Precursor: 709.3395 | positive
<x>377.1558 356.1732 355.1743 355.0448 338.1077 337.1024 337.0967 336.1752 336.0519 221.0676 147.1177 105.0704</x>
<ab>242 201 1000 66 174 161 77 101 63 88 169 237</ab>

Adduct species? [2M+H]+. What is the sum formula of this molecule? C17H21F3N4O. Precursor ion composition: C34H43F6N8O2+. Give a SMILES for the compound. C(=O)(NCc1ccccc1CC(C)C)Nc1cn(C)nc1C(F)(F)F. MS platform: Bruker timsTOF Pro 2. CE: stepped 20/40/60 eV. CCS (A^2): 249.6.
